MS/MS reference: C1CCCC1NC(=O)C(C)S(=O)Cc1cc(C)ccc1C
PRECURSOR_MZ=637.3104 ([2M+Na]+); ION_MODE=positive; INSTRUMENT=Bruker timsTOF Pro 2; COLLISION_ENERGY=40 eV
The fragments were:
| m/z | rel. int. | ion |
|---|---|---|
| 162.0897 | 7 | C8H13NNaO+ |
| 191.0507 | 7 | C9H12NaOS+ |
| 211.0646 | 85 | C8H14NNaO2S+ |
| 330.1501 | 100 | C17H25NNaO2S+ |
